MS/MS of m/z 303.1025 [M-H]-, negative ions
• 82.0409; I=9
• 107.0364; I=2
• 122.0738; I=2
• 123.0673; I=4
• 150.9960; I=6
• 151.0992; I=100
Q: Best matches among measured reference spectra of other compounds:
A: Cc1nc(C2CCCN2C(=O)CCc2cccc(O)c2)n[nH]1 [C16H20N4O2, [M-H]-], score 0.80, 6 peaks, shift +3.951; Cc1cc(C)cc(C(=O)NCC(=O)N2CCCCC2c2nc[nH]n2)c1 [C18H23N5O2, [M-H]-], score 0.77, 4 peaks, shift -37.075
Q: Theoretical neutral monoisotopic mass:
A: 304.1091
Q: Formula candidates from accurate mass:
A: C15H17ClN4O (+2.3 ppm), C12H20F4O2S (-7.4 ppm), C8H11F3N10 (-7.4 ppm), C12H17FN2O6 (+8.9 ppm); 52 CHNOPSFCl formulas within 10 ppm
Q: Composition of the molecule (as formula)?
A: C15H17ClN4O
Q: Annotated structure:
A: c1cc(Cl)ccc1CC(=O)N1CCCC1c1n[nH]c(C)n1
Q: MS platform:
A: Bruker timsTOF Pro 2
Q: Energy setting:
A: 40 eV
Q: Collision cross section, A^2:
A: 173.0
